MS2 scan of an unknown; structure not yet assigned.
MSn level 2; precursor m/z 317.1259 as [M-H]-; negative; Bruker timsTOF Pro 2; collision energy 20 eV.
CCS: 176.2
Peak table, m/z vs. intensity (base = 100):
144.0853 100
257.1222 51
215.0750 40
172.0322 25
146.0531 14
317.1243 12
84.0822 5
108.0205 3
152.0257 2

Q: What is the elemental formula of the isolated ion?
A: C13H19F2N4OS-
Q: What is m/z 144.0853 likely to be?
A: C7H14NS-
Q: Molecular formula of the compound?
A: C13H20F2N4OS
Q: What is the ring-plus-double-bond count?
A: 5
Q: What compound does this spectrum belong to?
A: N-[1-(2,2-difluoroethyl)-1H-pyrazol-4-yl]-2-(propan-2-yl)thiomorpholine-4-carboxamide
Q: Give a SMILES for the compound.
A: CC(C)C1CN(C(=O)Nc2cnn(CC(F)F)c2)CCS1
